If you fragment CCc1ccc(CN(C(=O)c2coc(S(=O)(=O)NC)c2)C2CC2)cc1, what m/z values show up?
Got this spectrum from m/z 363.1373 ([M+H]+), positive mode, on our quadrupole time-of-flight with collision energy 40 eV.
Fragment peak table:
91.055  0.19 C7H7+; 103.055  0.03 C8H7+; 104.063  0.04 C8H8+; 117.071  0.08 C9H9+; 119.086  1.00 C9H11+; 188.002  0.04 C6H6NO4S+
CCS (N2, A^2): 190.6
